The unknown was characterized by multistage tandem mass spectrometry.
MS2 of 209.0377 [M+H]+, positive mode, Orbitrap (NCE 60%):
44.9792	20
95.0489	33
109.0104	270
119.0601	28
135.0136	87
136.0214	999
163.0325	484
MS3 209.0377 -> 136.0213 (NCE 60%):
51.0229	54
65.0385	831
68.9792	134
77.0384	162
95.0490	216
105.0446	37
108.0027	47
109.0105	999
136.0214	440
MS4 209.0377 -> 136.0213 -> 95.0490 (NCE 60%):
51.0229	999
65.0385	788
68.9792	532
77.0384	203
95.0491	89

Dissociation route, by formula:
C9H9N2O2S+ -(C2H3NO2)-> C7H6NS+
Q: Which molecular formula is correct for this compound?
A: C9H8N2O2S
Q: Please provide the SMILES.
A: O=C(O)CNc1nc2ccccc2s1
